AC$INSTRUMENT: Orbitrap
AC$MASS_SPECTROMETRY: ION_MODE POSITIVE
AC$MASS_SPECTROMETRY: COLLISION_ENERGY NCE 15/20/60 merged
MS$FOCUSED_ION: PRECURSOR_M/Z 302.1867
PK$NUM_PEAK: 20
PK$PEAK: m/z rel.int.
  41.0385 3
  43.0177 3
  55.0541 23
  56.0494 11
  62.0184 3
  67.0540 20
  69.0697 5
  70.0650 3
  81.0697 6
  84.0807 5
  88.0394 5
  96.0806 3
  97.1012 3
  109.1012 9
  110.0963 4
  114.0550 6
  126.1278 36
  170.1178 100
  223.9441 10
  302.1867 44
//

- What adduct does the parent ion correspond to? [M+H]+
- Which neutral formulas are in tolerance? C9H25ClFN7O (+0.4 ppm), C17H23N3O2 (+1.3 ppm), C14H27ClF3N (+3.4 ppm); 10 CHNOPSFCl formulas within 5 ppm
- Empirical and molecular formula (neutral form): C17H23N3O2
- Major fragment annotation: 126.1278 C8H16N+, 109.1012 C8H13+, 67.0540 C5H7+, 56.0494 C3H6N+, 55.0541 C4H7+
- Which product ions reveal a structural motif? 84.0807 = tetrahydropyridinium (piperidine type)
- Assigned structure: CCC1(CO)CCN(c2nc(-c3ccc(C)cc3)no2)CC1
